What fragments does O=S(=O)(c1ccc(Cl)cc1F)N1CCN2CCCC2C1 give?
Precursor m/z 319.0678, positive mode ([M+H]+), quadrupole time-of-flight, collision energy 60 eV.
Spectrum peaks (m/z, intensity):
m_z 80.0502 RelativeIntensity 3
m_z 81.0579 RelativeIntensity 8 assignment C5H7N+
m_z 82.0656 RelativeIntensity 11 assignment C5H8N+
m_z 84.0812 RelativeIntensity 100 assignment C5H10N+
m_z 96.0813 RelativeIntensity 5 assignment C6H10N+
CCS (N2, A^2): 168.3
